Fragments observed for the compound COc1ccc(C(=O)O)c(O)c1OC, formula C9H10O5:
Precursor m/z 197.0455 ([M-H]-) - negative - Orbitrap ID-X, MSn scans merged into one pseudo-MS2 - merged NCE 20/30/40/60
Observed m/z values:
|MZ|Abund (%)|Ion|
|:-:|:-:|:-:|
|41.003|25||
|51.024|11||
|67.019|8||
|95.014|63||
|109.030|10|C6H5O2-|
|123.009|100|C6H3O3-|
|137.025|7|C7H5O3-|
|138.032|27|C7H6O3-|
|166.998|92|C7H3O5-|
|181.014|7|C8H5O5-|
|182.022|39|C8H6O5-|
|197.045|34|C9H9O5-|
